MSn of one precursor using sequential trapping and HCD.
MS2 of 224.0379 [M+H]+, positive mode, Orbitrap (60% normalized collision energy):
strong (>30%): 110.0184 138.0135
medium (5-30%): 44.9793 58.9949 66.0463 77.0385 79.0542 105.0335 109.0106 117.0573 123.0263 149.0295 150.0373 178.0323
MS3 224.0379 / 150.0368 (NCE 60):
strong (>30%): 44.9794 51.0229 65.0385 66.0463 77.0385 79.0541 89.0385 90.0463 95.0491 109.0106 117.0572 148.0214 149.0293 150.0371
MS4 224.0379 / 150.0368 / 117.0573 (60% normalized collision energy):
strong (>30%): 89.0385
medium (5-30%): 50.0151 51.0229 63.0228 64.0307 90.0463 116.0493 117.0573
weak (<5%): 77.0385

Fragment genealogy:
C10H10NO3S+, minus C2H2O3 gives C8H8NS+, minus HS gives C8H7N+
Q: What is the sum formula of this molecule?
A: C10H9NO3S
Q: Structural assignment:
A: Cc1sc(CC(=O)O)nc1-c1ccco1
